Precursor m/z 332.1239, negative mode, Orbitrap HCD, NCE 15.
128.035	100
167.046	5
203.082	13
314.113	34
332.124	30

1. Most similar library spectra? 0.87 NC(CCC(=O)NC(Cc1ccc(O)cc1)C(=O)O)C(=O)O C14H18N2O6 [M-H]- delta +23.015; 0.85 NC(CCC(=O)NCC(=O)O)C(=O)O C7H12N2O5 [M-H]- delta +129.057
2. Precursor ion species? [M-H]-
3. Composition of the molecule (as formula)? C16H19N3O5
4. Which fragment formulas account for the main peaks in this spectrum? 314.113 C16H16N3O4-, 203.082 C11H11N2O2-, 167.046 C7H7N2O3-, 128.035 C5H6NO3-
5. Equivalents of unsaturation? 9
6. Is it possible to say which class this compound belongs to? Organic acids and derivatives > Carboxylic acids and derivatives > Amino acids, peptides, and analogues
7. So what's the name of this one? Bestim
8. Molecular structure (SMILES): NC(CCC(=O)NC(Cc1c[nH]c2ccccc12)C(=O)O)C(=O)O
